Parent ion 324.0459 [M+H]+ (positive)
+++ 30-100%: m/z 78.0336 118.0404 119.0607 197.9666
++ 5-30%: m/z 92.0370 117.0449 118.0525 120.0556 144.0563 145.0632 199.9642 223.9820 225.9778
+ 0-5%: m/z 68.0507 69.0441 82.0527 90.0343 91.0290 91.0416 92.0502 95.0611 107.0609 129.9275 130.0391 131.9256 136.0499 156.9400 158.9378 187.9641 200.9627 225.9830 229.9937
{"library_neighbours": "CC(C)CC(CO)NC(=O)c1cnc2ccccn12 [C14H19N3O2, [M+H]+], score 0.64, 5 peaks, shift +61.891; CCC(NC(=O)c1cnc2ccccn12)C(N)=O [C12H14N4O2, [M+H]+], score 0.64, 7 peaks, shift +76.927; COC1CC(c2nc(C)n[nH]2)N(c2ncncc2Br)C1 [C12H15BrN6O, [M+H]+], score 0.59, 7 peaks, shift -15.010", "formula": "C12H14BrN5O", "fragments": "197.9666 C6H5BrN3+, 119.0607 C7H7N2+, 118.0525 C7H6N2+, 117.0449 C7H5N2+, 78.0336 C5H4N+", "rdbe": "8", "smiles": "c1ncnc(N2CC(OC)CC2c2ncc[nH]2)c1Br", "instrument": "Bruker timsTOF Pro 2", "collision_energy": "60 eV", "ccs": "163.2"}
